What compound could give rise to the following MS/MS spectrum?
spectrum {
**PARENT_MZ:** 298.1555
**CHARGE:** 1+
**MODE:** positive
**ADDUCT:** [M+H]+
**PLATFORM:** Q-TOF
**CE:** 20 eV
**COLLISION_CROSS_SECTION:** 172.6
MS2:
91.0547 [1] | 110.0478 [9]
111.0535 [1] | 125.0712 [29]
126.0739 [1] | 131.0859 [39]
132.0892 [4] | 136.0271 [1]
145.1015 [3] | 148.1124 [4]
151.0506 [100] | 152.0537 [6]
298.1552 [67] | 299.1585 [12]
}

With [M+H]+ as the ion type, we get M = 298.1555 - 1.0073 = 297.1482.
At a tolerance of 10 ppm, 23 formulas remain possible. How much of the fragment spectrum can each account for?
C17H19N3O2 +1.7 ppm, 88%
C14H20FN3O3 -2.2 ppm, 88%
C14H23N3O2S -9.7 ppm, 88%
Rather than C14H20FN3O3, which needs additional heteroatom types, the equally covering C17H19N3O2 is selected (+1.7 ppm, RDBE 10).
Annotated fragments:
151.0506 C7H7N2O2+, loss of C10H13N
148.1124 C10H14N+, loss of C7H6N2O2
131.0859 C10H11+, loss of C7H9N3O2
125.0712 C6H9N2O+, loss of C11H11NO
110.0478 C5H6N2O+, loss of C12H14NO
Structural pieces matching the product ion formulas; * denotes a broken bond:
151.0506 *C(=O)Nc1cccnc1OC
148.1124 *NC(c1ccccc1)C1CC1
131.0859 *C(c1ccccc1)C1CC1
125.0712 *Nc1cccnc1OC
Structure: COc1ncccc1NC(=O)NC(c1ccccc1)C1CC1 (C17H19N3O2).
